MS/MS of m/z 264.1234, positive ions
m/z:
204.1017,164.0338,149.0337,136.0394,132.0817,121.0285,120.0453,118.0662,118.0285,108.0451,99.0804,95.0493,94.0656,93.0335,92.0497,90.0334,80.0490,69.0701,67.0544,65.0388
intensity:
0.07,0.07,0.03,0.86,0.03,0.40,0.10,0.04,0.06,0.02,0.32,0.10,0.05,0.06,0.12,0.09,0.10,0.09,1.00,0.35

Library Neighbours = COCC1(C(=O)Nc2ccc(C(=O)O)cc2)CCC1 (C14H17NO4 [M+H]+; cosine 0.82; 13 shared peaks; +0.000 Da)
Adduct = [M+H]+
Formula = C14H17NO4
Groups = carboxylic acid, amide, methoxy, benzene ring
Smiles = COCC1(C(=O)Nc2cccc(C(=O)O)c2)CCC1
Instrument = Bruker timsTOF Pro 2
Collision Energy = 40 eV
Ccs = 163.5
